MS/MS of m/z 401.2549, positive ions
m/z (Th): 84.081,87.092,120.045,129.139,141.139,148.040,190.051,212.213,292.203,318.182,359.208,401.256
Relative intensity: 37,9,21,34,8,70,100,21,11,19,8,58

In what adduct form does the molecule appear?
[M+H]+
Candidate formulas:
C22H32N4O3 (+0.5 ppm), C12H30F2N10O3 (+1.5 ppm), C17H38F2N4S2 (-7.4 ppm), C16H38FN4O2PS (+9.8 ppm), C19H35F3O5 (+9.9 ppm); 53 CHNOPSFCl formulas within 10 ppm
Formula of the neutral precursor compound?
C22H32N4O3
Formula, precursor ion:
C22H33N4O3+
Q: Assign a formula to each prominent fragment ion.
190.051 C10H8NO3+; 148.040 C8H6NO2+; 84.081 C5H10N+
The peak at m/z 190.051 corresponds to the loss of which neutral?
C12H25N3
Which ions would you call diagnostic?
84.081 = tetrahydropyridinium (piperidine type)
SMILES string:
CC(C)N1CCN(C2CCN(C(=O)CC3Oc4ccccc4NC3=O)CC2)CC1
Which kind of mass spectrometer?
Bruker timsTOF Pro 2
Energy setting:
40 eV
Collision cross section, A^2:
192.9
